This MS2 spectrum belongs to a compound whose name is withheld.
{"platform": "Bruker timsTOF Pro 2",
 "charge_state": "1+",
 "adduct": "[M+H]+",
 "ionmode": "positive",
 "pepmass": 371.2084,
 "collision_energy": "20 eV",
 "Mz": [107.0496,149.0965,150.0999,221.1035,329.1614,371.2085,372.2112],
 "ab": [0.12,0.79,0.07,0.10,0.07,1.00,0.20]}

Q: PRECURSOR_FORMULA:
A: C20H27N4O3+
Q: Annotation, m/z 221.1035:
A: C10H13N4O2+
Q: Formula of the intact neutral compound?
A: C20H26N4O3
Q: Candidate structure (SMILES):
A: CC(C)Oc1cccc(CN(C)C(=O)c2ccnc(N3CCOCC3)n2)c1
Q: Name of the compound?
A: N-methyl-2-(morpholin-4-yl)-N-{[3-(propan-2-yloxy)phenyl]methyl}pyrimidine-4-carboxamide
